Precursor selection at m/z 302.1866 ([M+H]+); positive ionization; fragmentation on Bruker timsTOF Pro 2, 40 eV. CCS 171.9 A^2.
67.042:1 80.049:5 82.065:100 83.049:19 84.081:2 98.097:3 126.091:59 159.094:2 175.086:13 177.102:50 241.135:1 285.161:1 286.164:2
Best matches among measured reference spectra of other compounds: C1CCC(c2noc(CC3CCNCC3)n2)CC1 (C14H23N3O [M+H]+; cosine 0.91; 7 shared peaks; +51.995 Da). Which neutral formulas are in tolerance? C17H23N3O2 (+1.0 ppm), C10H23N9S (-1.3 ppm), C14H24FN3O3 (-2.8 ppm), C10H20FN9O (+6.1 ppm); 15 CHNOPSFCl formulas within 10 ppm. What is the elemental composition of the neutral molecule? C17H23N3O2. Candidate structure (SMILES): O=C1CCCN1c1ccc(NC(=O)CC2CCNCC2)cc1.
